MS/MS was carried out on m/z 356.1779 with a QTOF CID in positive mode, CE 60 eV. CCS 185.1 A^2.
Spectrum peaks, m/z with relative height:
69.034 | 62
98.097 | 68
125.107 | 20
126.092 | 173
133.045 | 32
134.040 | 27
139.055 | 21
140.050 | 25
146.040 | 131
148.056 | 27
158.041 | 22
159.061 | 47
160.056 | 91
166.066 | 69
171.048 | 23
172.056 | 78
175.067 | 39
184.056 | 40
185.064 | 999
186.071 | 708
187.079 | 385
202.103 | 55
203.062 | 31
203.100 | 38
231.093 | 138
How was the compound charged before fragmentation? [M+H]+. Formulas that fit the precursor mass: C17H23F2N3O3 (-0.4 ppm), C11H24F2N7O2P (+2.6 ppm), C20H22FN3O2 (+2.9 ppm), C13H30N3O4PS (+3.3 ppm); 47 CHNOPSFCl formulas within 10 ppm. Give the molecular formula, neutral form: C20H22FN3O2. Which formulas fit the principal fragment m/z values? 187.079 C12H10FN+, 186.071 C12H9FN+, 185.064 C12H8FN+. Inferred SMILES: CC(CN1CCCC1=O)NC(=O)c1cc(C2CC2)nc2ccc(F)cc12. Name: 2-cyclopropyl-6-fluoro-N-[1-(2-oxopyrrolidin-1-yl)propan-2-yl]quinoline-4-carboxamide.
